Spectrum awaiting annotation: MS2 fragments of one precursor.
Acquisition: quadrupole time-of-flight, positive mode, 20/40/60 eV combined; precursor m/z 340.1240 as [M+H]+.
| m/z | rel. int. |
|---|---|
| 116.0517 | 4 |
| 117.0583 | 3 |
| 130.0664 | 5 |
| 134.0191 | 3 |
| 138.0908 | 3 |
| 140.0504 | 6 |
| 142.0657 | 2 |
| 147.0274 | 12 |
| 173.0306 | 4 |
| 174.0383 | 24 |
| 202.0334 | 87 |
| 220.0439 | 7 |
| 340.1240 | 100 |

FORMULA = C17H17N5OS
NAME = 4-{3-methyl-5H,6H,7H,8H-[1,2,4]triazolo[4,3-a]pyrazine-7-carbonyl}-2-(2-methylphenyl)-1,3-thiazole
SMILES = c1(C(=O)N2CCn3c(C)nnc3C2)csc(-c2ccccc2C)n1
